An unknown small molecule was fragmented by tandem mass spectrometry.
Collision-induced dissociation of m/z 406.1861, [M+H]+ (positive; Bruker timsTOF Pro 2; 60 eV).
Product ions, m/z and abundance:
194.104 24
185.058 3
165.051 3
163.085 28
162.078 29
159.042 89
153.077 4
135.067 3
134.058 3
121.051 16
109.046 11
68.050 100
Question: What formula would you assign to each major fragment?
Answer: 162.078 C7H8N5+, 159.042 C8H6F3+, 68.050 C4H6N+
Question: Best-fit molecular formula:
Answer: C20H22F3N5O
Question: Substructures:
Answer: methoxy; aniline nitrogen; benzene ring; pyrimidine; trifluoromethyl
Question: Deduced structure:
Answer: COCc1cc(N(C)C2CCCC2c2ccc(C(F)(F)F)cc2)n2ncnc2n1
